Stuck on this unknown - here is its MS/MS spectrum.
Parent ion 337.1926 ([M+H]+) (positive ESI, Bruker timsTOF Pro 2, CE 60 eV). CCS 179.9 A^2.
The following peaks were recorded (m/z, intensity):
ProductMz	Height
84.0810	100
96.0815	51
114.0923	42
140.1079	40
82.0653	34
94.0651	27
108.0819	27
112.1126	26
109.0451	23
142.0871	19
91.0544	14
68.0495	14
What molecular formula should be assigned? C18H25FN2O3. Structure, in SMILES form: O=C(NC1CC1)C(O)C1CCN(CCOc2ccc(F)cc2)CC1. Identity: N-cyclopropyl-2-{1-[2-(4-fluorophenoxy)ethyl]piperidin-4-yl}-2-hydroxyacetamide.
